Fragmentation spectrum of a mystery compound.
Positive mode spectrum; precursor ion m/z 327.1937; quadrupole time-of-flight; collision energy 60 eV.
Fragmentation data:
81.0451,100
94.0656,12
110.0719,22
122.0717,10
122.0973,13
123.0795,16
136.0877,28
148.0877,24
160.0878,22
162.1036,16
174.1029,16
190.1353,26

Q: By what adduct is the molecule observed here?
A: [M+H]+
Q: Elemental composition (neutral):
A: C17H22N6O
Q: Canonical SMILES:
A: O=C(Cn1cccn1)N1CC(c2nc(C3CC3)n[nH]2)C(C2CC2)C1
